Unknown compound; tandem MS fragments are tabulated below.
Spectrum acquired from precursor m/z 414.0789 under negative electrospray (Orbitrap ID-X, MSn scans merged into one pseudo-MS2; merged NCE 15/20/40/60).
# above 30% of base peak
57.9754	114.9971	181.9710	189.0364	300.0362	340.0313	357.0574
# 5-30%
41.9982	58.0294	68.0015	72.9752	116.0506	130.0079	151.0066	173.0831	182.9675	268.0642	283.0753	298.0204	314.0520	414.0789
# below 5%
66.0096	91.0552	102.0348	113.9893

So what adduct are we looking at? [M-H]-
Molecular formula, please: C19H18ClN5O2S
What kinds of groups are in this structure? amide; imide; urea; thioether; benzene ring; aryl chloride
Tentative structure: c1cccc(Cc2nnc(SCC(=O)NC(=O)NC)n2-c2ccc(Cl)cc2)c1
